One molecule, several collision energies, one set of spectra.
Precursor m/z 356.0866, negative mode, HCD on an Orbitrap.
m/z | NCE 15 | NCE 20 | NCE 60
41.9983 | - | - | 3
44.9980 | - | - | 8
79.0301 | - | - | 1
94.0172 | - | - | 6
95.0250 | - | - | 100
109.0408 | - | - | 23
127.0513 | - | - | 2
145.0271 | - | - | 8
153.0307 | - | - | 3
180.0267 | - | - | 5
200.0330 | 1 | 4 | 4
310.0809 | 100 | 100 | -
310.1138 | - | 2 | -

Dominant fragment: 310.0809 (C14H11F3N3O2-) at low energy, 95.0250 (C4H3N2O-) at high energy.
Q: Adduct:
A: [M+HCOO]-
Q: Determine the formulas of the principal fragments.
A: 310.0809 C14H11F3N3O2-, 109.0408 C5H5N2O-, 95.0250 C4H3N2O-
Q: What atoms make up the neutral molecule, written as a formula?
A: C14H12F3N3O2
Q: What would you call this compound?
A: 2-METHOXY-N-{[4-(TRIFLUOROMETHYL)PHENYL]METHYL}PYRIMIDINE-5-CARBOXAMIDE
Q: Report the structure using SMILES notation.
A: c1(OC)ncc(C(=O)NCc2ccc(C(F)(F)F)cc2)cn1
